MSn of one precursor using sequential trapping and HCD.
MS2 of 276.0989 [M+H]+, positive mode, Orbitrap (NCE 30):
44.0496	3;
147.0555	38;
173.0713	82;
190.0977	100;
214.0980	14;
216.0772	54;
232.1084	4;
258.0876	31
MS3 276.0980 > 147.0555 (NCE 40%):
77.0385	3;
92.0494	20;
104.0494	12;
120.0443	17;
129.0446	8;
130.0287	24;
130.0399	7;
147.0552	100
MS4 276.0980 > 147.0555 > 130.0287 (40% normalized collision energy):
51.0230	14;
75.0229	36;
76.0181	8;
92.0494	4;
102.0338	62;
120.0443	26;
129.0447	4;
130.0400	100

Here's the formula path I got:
C13H14N3O4+ -(C5H7NO3)-> C8H7N2O+ -(H3N)-> C8H4NO+
Q: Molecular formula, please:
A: C13H13N3O4
Q: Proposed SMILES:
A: CC(NC(=O)CC(=O)O)c1nc(=O)c2ccccc2[nH]1
